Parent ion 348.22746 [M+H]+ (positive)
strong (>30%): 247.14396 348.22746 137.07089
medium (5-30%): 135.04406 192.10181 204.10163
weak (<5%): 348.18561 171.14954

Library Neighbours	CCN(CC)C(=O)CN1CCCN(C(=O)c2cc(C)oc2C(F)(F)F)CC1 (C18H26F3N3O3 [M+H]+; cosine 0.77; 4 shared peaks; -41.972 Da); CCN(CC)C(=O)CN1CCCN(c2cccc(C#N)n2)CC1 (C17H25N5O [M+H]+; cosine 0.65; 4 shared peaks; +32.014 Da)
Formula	C19H29N3O3
Fragments	247.14396 C14H19N2O2+, 204.10163 C12H14NO2+, 192.10181 C11H14NO2+, 137.07089 C7H9N2O+, 135.04406 C8H7O2+
Groups	amide, methoxy, tertiary amine, benzene ring
Smiles	CCN(CC)C(=O)CN1CCCN(C(=O)c2ccccc2OC)CC1
Instrument	Orbitrap ID-X
Collision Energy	NCE 20%
